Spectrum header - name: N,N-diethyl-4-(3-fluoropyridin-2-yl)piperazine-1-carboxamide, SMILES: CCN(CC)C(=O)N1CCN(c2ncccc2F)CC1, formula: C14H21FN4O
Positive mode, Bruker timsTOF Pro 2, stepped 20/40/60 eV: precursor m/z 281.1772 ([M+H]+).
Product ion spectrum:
Product m/z  I(rel)  Ion
72.045  25  C3H6NO+
96.025  5  C5H3FN+
100.076  100  C5H10NO+
112.056  2
137.051  3  C7H6FN2+
139.067  11  C7H8FN2+
165.083  5  C9H10FN2+
166.078  12  C8H9FN3+
208.088  50  C10H11FN3O+
281.178  16  C14H22FN4O+
